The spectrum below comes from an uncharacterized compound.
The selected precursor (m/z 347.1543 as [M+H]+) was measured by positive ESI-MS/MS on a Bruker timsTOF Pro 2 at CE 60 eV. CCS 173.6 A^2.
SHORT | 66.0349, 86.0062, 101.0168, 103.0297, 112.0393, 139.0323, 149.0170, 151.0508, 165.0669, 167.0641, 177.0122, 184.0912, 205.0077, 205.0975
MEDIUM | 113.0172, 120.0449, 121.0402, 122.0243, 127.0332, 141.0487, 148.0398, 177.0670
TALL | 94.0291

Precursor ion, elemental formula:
C17H23N4O2S+
m/z 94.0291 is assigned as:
C5H4NO+
What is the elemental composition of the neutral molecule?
C17H22N4O2S
What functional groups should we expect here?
amide, aniline nitrogen, pyridine, thiazole
Structure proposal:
CC(C)Oc1cccc(C(=O)N2CCCN(c3nccs3)CC2)n1
What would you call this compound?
1-[6-(propan-2-yloxy)pyridine-2-carbonyl]-4-(1,3-thiazol-2-yl)-1,4-diazepane
